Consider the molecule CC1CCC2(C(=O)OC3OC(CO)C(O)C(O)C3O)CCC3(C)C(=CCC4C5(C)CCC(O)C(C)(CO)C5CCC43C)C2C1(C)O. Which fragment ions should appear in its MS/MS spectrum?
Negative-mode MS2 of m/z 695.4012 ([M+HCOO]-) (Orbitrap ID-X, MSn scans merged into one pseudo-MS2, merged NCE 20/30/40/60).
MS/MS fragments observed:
695.402   0.10; 649.394   0.04 C36H57O10-; 487.343   1.00 C30H47O5-; 469.331   0.12 C30H45O4-; 437.306   0.07 C29H41O3-; 207.050   0.17 C7H11O7-; 44.998   0.79 CHO2-
